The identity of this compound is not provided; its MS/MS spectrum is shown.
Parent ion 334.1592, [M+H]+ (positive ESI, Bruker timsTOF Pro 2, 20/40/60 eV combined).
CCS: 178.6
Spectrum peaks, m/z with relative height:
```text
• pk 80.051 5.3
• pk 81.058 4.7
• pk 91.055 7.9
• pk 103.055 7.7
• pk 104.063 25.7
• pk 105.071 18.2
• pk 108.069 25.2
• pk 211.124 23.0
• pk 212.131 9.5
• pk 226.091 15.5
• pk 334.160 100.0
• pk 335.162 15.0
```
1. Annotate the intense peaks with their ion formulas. 226.091 C11H16NO2S+; 211.124 C14H15N2+; 108.069 C6H8N2+; 105.071 C8H9+; 104.063 C8H8+
2. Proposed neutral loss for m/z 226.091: C6H8N2
3. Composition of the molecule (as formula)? C17H23N3O2S
4. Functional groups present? sulfonamide; benzene ring; pyridine
5. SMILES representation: Cc1ccnc(NCc2ccc(CS(=O)(=O)NC(C)C)cc2)c1
